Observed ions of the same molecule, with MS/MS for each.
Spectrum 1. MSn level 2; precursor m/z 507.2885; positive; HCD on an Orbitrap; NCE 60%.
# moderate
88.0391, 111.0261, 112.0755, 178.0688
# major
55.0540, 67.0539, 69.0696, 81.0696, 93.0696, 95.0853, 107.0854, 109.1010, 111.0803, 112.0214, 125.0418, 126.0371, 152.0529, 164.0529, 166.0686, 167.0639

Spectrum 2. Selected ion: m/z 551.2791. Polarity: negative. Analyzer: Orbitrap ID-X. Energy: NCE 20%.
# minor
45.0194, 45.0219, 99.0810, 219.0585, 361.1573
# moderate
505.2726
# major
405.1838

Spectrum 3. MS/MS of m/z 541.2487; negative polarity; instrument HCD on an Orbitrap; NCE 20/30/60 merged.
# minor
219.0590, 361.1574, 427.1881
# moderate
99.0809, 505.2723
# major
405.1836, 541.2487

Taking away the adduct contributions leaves 506.2812 from 507.2885 as [M+H]+, 506.2809 from 551.2791 as [M+HCOO]-, 506.2793 from 541.2487 as [M+Cl]-.
Assigned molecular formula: C27H42N2O5S
What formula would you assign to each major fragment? from the [M+H]+ precursor, 126.0371 C6H8NS+
Q: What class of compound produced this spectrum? Macrolides and analogues / Epothilones and analogues
Structural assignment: CC(=Cc1csc(C)n1)C1CC2OC2(C)CCCC(C)C(O)C(C)C(=O)C(C)(C)C(O)CC(=O)N1
What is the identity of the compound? Ixabepilone
